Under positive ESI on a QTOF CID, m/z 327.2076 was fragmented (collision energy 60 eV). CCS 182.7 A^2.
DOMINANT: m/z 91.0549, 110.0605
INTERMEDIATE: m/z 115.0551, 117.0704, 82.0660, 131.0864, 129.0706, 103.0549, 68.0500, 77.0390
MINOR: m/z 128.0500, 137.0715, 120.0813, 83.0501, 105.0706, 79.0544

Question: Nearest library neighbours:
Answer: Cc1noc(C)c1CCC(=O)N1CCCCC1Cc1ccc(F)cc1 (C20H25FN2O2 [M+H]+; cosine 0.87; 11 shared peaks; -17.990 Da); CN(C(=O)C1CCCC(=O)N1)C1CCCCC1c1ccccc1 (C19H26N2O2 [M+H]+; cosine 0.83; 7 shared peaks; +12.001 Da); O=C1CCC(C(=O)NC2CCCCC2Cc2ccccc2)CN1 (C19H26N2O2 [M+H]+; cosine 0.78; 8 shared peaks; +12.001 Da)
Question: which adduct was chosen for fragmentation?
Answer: [M+H]+
Question: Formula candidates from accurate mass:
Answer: C20H26N2O2 (+2.7 ppm), C19H31ClO2 (-2.9 ppm), C12H30N4O4S (+4.7 ppm), C15H24F2N6 (-8.4 ppm); 27 CHNOPSFCl formulas within 10 ppm
Question: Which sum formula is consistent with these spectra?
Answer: C20H26N2O2
Question: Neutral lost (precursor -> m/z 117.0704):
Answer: C11H18N2O2
Question: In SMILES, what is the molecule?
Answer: c1cccc(C2(C(C)C)CN(C(=O)CCc3c(C)noc3C)C2)c1
